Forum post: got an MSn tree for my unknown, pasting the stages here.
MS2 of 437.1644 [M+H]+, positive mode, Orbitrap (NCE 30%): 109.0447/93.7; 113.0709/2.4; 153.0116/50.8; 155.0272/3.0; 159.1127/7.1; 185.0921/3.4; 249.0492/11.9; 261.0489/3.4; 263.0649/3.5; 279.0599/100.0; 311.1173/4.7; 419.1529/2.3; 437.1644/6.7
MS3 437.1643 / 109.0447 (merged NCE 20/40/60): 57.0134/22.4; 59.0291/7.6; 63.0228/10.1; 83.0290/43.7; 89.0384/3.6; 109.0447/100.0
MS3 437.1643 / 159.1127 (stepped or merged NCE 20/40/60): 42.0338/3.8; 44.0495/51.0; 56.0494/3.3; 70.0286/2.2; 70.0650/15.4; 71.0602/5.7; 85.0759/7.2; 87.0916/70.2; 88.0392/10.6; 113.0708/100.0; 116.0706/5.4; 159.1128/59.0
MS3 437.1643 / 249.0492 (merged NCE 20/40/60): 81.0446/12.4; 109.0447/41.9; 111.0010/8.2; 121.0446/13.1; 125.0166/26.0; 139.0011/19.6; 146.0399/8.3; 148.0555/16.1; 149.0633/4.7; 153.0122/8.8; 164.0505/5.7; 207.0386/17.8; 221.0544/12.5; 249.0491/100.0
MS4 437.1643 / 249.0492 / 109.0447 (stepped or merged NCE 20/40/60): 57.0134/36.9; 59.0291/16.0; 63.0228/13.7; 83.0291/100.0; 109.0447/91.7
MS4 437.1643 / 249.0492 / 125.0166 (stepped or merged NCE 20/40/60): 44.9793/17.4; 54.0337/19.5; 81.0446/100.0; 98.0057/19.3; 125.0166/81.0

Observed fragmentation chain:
C20H26FN4O4S+, minus C13H20N4O4S gives C7H6F+
C20H26FN4O4S+, minus C13H11FN2O2S gives C7H15N2O2+
C20H26FN4O4S+, minus C8H16N2O3 gives C12H10FN2OS+, minus C5H4N2OS gives C7H6F+
C20H26FN4O4S+, minus C8H16N2O3 gives C12H10FN2OS+, minus C7H5FO gives C5H5N2S+
Question: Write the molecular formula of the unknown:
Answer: C20H25FN4O4S
Question: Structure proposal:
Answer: CCOC(=O)N1CCN(C(=O)CSc2ncc(CO)n2Cc2ccc(F)cc2)CC1
